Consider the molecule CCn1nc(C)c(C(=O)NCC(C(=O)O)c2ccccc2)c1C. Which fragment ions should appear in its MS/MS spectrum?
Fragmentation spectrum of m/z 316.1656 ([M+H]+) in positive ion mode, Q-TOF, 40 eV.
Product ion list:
151.087:100[C8H11N2O+] 125.108:81[C7H13N2+] 123.056:72[C6H7N2O+] 97.076:47[C5H9N2+] 124.100:38[C7H12N2+] 180.114:23[C9H14N3O+] 128.050:21[C9H6N+] 103.054:14[C8H7+]
